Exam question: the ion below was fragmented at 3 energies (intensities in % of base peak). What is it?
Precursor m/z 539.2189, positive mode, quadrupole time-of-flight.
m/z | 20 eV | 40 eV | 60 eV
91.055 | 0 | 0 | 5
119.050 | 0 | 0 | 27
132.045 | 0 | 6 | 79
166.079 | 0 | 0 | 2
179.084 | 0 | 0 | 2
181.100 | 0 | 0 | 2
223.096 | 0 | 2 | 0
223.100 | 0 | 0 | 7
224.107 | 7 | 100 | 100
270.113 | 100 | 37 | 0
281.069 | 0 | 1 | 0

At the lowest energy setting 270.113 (C16H16NO3+) is the base peak; at the highest, 224.107 (C15H14NO+) is.
ADDUCT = [2M+H]+
FRAGMENTS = 270.113 C16H16NO3+, 224.107 C15H14NO+, 132.045 C8H6NO+, 119.050 C8H7O+
FORMULA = C16H15NO3
SMILES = Cc1cccc(C(=O)Nc2cccc(CC(=O)O)c2)c1
